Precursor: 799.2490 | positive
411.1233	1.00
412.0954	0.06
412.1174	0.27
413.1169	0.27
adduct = [2M+Na]+
formula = C19H21ClN4O3
precursor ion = C38H42Cl2N8NaO6+
instrument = Bruker timsTOF Pro 2
collision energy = 20 eV
ccs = 265.1
